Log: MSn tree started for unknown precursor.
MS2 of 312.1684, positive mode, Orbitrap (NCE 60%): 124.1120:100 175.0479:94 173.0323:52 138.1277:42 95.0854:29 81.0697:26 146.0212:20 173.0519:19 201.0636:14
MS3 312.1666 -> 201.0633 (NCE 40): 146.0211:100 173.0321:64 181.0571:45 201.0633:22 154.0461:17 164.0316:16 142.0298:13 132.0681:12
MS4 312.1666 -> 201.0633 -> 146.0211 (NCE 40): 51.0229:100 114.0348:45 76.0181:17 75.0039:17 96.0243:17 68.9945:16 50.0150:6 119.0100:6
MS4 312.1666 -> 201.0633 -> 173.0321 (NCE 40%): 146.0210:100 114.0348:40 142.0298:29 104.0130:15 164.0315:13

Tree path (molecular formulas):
C16H21F3N3+ -(C7H13N)-> C9H8F3N2+ -(C3H5N)-> C6H3F3N+
C16H21F3N3+ -(C7H13N)-> C9H8F3N2+ -(C2H4)-> C7H4F3N2+
ADDUCT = [M+H]+
FORMULA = C16H20F3N3
SMILES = FC(F)(F)c1cc(N2CC(N3CC4CCCC4C3)C2)ccn1
